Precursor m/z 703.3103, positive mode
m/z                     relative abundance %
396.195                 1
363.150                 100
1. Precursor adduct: [2M+Na]+
2. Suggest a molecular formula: C17H22F2N2O3
3. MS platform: Bruker timsTOF Pro 2
4. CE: 40 eV
5. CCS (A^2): 254.6
